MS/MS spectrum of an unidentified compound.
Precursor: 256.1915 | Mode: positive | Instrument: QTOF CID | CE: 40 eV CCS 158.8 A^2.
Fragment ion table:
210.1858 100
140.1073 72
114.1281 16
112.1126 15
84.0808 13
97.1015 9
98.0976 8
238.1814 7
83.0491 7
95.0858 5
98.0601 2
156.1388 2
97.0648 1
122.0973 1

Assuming [M+H]+, what neutral mass results? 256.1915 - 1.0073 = 255.1842 Da.
Mass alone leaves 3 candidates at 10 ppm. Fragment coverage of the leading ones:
C14H25NO3 +3.1 ppm, 97%
C12H22FN5 -6.7 ppm, 23%
C7H22FN7O2 +9.1 ppm, 6%
Peak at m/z 238.1814: consistent with C14H24NO2+ from C14H25NO3, impossible for C12H22FN5.
Fragments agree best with C14H25NO3, which has 3 rings plus double bonds and a +3.1 ppm error.
Formulas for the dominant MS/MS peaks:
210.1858 C13H24NO+, loss of formic acid (or H2O + CO) (CH2O2)
140.1073 C8H14NO+, loss of C6H12O2
114.1281 C7H16N+, loss of C7H10O3
112.1126 C7H14N+, loss of C7H12O3
84.0808 C5H10N+, loss of C9H16O3; tetrahydropyridinium (piperidine type)
Fragment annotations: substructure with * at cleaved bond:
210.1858 *CC(C)(C)CC(=O)N1CCCC(CC)C1
140.1073 *C(=O)N1CCCC(CC)C1
114.1281 *N1CCCC(CC)C1
112.1126 *N1CCCC(CC)C1
Formula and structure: C14H25NO3; CCC1CCCN(C(=O)CC(C)(C)CC(=O)O)C1
